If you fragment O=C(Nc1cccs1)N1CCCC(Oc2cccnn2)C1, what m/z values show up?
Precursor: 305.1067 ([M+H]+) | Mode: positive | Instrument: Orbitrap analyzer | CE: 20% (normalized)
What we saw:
       m/z   Relative
    84.080       77.4
   110.060       10.0
   126.000        8.6
   167.027        2.6
   209.074      100.0
